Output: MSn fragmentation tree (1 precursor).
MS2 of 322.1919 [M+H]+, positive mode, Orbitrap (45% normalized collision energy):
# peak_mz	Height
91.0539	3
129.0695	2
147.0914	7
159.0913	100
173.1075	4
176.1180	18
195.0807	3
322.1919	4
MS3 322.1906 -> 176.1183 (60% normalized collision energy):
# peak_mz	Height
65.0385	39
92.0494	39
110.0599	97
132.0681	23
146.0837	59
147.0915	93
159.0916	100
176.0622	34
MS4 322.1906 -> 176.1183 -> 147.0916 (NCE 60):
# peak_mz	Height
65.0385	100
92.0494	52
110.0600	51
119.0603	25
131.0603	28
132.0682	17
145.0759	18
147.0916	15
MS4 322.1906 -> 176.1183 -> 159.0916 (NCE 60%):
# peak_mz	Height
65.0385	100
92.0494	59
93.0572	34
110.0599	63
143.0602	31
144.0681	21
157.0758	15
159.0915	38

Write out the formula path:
C20H24N3O+ -(C10H10O)-> C10H14N3+ -(CH3N)-> C9H11N2+
C20H24N3O+ -(C10H10O)-> C10H14N3+ -(H3N)-> C10H11N2+
- Deduce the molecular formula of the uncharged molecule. C20H23N3O
- Please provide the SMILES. Cc1cccn2cc(CCNC(=O)CCCc3ccccc3)nc12
